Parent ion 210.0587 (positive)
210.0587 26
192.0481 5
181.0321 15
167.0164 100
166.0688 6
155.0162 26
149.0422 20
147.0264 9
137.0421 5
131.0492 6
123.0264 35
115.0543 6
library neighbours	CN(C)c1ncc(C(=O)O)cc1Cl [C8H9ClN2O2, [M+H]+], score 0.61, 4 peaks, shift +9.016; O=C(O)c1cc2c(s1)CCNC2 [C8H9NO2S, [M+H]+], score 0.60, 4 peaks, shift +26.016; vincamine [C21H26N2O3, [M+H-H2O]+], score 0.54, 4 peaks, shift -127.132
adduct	[M+H]+
candidate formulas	C8H5F2N5 (+0.6 ppm), C10H11NO2S (+1.8 ppm), C5H6F3N5O (-4.9 ppm); 4 CHNOPSFCl formulas within 5 ppm
formula	C10H11NO2S
fragments	181.0321 C9H9O2S+, 167.0164 C8H7O2S+, 155.0162 C7H7O2S+, 149.0422 C9H9S+, 147.0264 C9H7S+
groups	carboxylic acid, tertiary amine, thiophene
name	5-cyclopropyl-5,6-dihydro-4H-thieno[2,3-c]pyrrole-2-carboxylic acid
smiles	O=C(O)c1cc2c(s1)CN(C1CC1)C2
instrument	Orbitrap ID-X
collision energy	NCE 20%
